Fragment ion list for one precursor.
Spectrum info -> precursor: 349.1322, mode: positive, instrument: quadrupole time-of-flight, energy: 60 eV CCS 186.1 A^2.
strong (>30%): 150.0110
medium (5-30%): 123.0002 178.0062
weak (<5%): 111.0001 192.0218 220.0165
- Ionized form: [M+H]+
- Which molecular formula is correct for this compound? C18H21ClN2O3
- What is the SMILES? C1CN(C(=O)c2nc(-c3ccc(Cl)cc3)oc2C)CCC1OCC
